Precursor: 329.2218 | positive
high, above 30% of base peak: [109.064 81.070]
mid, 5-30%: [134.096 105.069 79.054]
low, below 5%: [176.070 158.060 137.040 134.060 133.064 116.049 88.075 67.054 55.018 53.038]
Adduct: [M+H]+
Formula: C20H28N2O2
Fragments: 134.096 C9H12N+, 116.049 C8H6N+, 109.064 C7H9O+, 105.069 C8H9+, 81.070 C6H9+, 79.054 C6H7+, 55.018 C3H3O+, 53.038 C4H5+
Smiles: Cc1cccc(C(CNC(=O)C2C3CCCC32)N2CCOCC2)c1
Instrument: Orbitrap ID-X
Collision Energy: NCE 60
